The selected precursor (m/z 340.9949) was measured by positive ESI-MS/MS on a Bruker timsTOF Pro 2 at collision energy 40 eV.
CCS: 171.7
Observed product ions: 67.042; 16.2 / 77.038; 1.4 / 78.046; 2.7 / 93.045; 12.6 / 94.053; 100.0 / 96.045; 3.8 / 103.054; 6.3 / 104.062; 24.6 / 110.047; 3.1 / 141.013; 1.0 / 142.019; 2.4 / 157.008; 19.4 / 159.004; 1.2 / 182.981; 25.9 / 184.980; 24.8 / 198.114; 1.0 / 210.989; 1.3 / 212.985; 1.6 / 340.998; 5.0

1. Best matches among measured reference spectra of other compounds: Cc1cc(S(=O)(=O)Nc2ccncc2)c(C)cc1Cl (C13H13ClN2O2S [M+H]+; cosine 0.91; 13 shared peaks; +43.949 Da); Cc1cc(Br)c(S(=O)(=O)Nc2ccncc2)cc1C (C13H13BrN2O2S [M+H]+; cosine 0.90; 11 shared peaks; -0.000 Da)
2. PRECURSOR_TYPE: [M+H]+
3. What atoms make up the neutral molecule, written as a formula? C13H13BrN2O2S
4. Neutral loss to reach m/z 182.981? C5H6N2O2S
5. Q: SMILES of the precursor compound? Cc1cc(S(=O)(=O)Nc2ccncc2)c(C)cc1Br
